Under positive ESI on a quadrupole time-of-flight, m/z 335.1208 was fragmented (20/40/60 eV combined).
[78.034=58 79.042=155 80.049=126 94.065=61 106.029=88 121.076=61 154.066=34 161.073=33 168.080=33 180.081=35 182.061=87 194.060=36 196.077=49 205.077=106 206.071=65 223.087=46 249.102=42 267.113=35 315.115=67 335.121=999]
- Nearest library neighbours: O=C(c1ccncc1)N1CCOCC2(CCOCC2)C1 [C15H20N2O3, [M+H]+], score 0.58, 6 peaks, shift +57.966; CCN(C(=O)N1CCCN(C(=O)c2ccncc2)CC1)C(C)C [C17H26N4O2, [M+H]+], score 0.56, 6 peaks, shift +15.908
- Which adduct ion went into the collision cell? [M+H]+
- Exact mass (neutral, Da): 334.1129
- Formula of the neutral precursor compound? C17H16F2N2O3
- Deduce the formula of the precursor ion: C17H17F2N2O3+
- Give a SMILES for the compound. O=C(c1ccncc1)N1CCOC(c2cccc(OC(F)F)c2)C1
